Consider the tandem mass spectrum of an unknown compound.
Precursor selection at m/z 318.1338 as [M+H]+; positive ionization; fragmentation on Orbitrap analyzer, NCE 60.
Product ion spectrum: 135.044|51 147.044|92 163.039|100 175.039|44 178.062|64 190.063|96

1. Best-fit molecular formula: C17H19NO5
2. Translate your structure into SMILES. COc1cc(C=CC(=O)N2CCC=CC2=O)cc(OC)c1OC
3. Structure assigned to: Piperlongumine
